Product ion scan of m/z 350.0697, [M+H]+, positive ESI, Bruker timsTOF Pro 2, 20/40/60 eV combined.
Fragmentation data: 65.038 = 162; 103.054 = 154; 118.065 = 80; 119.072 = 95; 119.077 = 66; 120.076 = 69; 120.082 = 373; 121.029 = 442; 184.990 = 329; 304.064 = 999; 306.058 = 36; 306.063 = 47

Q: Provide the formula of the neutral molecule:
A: C16H15NO6S
Q: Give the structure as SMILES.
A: O=C(O)C(Cc1ccccc1)NS(=O)(=O)c1cccc2c1OCO2
Q: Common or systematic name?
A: (2R)-2-(1,3-dioxaindane-4-sulfonamido)-3-phenylpropanoic acid
